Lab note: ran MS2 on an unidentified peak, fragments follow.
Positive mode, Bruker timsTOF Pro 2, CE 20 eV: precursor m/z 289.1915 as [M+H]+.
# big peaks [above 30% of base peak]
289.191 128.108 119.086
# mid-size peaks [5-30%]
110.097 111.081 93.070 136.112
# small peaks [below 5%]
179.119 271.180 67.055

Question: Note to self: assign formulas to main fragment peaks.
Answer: 271.180 C17H23N2O+, 179.119 C10H15N2O+, 136.112 C9H14N+, 128.108 C7H14NO+, 119.086 C9H11+, 111.081 C7H11O+, 110.097 C7H12N+, 93.070 C7H9+
Question: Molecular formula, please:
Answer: C17H24N2O2
Question: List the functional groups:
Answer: urea, benzene ring
Question: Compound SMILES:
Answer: CCc1ccccc1CNC(=O)NCC1CC2CCC1O2
